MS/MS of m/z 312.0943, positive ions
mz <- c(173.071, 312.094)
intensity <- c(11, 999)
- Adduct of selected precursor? [M+H]+
- Deduce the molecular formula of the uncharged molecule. C17H11F2N3O
- Annotation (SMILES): O=C(Nc1cnc(-c2ccccc2)nc1)c1ccc(F)c(F)c1
- Which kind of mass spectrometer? Orbitrap ID-X
- Which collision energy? NCE 20
